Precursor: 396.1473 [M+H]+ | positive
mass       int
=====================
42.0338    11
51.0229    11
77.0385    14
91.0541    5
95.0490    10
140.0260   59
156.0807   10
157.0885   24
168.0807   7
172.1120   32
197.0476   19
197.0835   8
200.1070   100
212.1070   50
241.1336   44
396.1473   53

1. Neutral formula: C22H22ClN3O2
2. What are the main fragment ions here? 212.1070 C14H14NO+; 200.1070 C13H14NO+; 140.0260 C7H7ClN+
3. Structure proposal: Cc1ccc2c(c1)c(=O)c1c(n2C)CCN(CC(=O)Nc2ccccc2Cl)C1
4. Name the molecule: N-(2-CHLOROPHENYL)-2-{5,8-DIMETHYL-10-OXO-1H,2H,3H,4H,5H,10H-BENZO[B]1,6-NAPHTHYRIDIN-2-YL}ACETAMIDE
5. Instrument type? Orbitrap ID-X, MSn scans merged into one pseudo-MS2
6. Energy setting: stepped or merged NCE 20/30/40/60
